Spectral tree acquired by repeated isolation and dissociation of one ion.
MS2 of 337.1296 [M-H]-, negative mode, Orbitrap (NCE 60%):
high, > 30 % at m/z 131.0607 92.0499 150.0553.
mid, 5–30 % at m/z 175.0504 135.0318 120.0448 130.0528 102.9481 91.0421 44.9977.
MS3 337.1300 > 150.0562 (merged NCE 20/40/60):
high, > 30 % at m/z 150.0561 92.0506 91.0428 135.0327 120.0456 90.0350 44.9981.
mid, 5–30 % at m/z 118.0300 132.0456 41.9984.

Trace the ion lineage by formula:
C18H17N4O3- -(C10H9N3O)-> C8H8NO2-
FORMULA: C18H18N4O3
SMILES: COC(=O)c1ccccc1NC(=O)CNCn1cnc2ccccc21
